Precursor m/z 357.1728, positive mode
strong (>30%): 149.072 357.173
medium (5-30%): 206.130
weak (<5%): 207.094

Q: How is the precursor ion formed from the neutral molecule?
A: [M+H]+
Q: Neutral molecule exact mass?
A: 356.1649
Q: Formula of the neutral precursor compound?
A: C19H21FN4O2
Q: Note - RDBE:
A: 11
Q: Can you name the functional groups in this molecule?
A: amide; lactam; benzene ring; pyrazole; aryl fluoride
Q: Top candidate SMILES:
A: CN(C(=O)c1cc(C2CC2)n(C)n1)C1CCN(c2ccccc2F)C1=O
Q: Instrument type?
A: Bruker timsTOF Pro 2
Q: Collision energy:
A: 20 eV
Q: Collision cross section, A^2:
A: 185.3
